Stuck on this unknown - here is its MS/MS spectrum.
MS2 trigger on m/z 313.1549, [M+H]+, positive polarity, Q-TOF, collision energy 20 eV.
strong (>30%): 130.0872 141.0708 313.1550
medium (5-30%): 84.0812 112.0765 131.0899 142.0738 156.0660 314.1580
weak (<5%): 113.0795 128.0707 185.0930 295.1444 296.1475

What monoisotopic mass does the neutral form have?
312.1474
Annotated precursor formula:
C18H21N2O3+
Assign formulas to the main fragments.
156.0660 C7H10NO3+; 141.0708 C11H9+; 130.0872 C6H12NO2+; 112.0765 C6H10NO+; 84.0812 C5H10N+
m/z 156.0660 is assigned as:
C7H10NO3+
Fragment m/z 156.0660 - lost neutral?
C11H11N
Anything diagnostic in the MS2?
84.0812 = tetrahydropyridinium (piperidine type)
Provide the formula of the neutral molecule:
C18H20N2O3
What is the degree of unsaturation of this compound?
10
Substructures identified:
carboxylic acid, urea, benzene ring, piperidine
Tentative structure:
O=C(O)C1CCCN(C(=O)NCc2ccc3ccccc3c2)C1
